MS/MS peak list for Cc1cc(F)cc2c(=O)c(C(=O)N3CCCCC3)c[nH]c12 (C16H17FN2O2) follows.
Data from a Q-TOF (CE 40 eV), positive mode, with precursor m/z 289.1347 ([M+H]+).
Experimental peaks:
{"masses": [86.097,148.057,160.057,176.052,204.046], "heights": [15,14,7,19,100]}
CCS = 164.6
